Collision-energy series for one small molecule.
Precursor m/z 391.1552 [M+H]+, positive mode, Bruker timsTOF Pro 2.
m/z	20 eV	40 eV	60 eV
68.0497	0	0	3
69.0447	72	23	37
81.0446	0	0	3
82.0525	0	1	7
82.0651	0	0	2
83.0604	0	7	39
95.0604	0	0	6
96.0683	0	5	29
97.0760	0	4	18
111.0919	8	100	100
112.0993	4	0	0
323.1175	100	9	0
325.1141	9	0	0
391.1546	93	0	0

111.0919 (C6H11N2+) becomes the base peak at high energy, while 323.1175 (C14H19N4O3S+) holds that role at low energy.
Write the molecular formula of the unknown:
C17H22N6O3S
Candidate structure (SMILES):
CCc1noc2ncc(S(=O)(=O)N3CCN(CC)C(c4ncc[nH]4)C3)cc12
